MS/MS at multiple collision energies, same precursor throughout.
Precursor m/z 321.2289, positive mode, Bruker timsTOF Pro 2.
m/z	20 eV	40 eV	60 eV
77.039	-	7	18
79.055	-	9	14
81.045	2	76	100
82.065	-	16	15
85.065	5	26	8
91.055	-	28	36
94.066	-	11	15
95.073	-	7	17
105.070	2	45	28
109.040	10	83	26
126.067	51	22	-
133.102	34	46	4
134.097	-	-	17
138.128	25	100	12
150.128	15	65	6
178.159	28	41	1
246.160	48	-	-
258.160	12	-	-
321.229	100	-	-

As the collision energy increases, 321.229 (C17H29N4O2+) gives way to 81.045 (C4H5N2+) as the dominant ion.
Adduct	[M+H]+
Formula	C17H28N4O2
Smiles	CCN1CC2(CC(O)C(NC(=O)Cc3ccn[nH]3)C2)C1C(C)C
